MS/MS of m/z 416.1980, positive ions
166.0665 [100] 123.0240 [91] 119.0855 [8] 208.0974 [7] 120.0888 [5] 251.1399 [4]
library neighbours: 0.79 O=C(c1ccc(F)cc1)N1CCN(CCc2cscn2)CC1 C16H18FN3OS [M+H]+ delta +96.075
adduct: [M+H]+
candidate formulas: C22H26FN3O4 (0.0 ppm), C14H27F6N3O4 (+0.4 ppm), C18H30F4NO3P (+1.9 ppm), C13H25F4N9S (+4.2 ppm); 55 CHNOPSFCl formulas within 5 ppm
formula: C22H26FN3O4
precursor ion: C22H27FN3O4+
fragments: 208.0974 C11H14NO3+, 166.0665 C9H9FNO+, 123.0240 C7H4FO+
class: Piperazines
smiles: O=C(NCCN1CCN(c2cccc3c2OCC(CO)O3)CC1)c1ccc(F)cc1
name: Flesinoxan
instrument: Orbitrap ID-X
collision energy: NCE 60
